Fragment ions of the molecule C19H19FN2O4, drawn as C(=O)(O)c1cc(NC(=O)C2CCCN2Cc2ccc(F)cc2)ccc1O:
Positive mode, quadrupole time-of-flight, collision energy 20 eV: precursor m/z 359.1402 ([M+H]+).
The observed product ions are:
mz[109.045] = 24 [C7H6F+],
mz[178.103] = 100 [C11H13FN+],
mz[249.088] = 3 [C12H13N2O4+],
mz[341.130] = 11 [C19H18FN2O3+],
mz[359.141] = 86 [C19H20FN2O4+]
